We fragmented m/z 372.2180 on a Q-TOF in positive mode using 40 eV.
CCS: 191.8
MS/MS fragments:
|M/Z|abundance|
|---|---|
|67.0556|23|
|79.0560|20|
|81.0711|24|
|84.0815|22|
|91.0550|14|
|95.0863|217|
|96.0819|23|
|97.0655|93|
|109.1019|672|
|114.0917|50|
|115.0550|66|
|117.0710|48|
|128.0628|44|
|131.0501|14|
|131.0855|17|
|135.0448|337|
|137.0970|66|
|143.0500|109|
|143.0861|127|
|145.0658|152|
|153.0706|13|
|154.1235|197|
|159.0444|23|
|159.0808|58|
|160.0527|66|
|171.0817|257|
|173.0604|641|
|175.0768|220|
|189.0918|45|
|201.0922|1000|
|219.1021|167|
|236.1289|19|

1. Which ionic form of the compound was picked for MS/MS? [M+H]+
2. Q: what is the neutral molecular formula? C22H29NO4
3. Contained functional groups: amide, benzene ring
4. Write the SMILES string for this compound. O=C(CC1CC2CCC1C2)NCC1(c2ccc3c(c2)OCO3)CCOCC1
5. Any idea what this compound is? N-{[4-(1,3-dioxaindan-5-yl)oxan-4-yl]methyl}-2-{bicyclo[2.2.1]heptan-2-yl}acetamide
